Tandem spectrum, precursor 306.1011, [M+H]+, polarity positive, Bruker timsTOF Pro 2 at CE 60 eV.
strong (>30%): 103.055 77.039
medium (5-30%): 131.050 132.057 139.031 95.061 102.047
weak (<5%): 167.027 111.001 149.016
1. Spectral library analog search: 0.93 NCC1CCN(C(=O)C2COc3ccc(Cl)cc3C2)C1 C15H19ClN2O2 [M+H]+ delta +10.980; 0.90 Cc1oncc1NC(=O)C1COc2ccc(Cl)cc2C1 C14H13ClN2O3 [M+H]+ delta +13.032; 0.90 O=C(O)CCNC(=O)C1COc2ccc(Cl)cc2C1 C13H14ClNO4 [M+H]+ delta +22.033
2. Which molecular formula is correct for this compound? C15H16ClN3O2
3. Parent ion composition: C15H17ClN3O2+
4. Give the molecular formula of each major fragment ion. 139.031 C8H8Cl+; 131.050 C9H7O+; 103.055 C8H7+; 95.061 C5H7N2+; 77.039 C6H5+
5. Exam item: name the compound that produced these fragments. N-(8-chloro-3,4-dihydro-2H-1-benzopyran-4-yl)-2-(4-methyl-1H-pyrazol-1-yl)acetamide
6. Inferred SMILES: Cc1cnn(CC(=O)NC2CCOc3c(Cl)cccc32)c1
